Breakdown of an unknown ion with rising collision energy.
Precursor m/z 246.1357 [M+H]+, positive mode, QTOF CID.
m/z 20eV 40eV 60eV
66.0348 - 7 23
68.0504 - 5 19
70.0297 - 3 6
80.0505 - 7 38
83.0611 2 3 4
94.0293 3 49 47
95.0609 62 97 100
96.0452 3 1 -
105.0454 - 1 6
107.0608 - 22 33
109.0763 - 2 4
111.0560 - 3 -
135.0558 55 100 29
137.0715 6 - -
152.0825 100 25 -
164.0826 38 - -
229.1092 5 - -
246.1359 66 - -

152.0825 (C7H10N3O+) dominates at low energy and 95.0609 (C5H7N2+) at high energy.
Q: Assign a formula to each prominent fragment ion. 164.0826 C8H10N3O+; 152.0825 C7H10N3O+; 135.0558 C7H7N2O+; 107.0608 C6H7N2+; 95.0609 C5H7N2+; 80.0505 C5H6N+; 66.0348 C4H4N+
MolecularFormula: C12H15N5O
Top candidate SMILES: c1(C)ncc(C(=O)NCc2c[nH]nc2C)c(C)n1
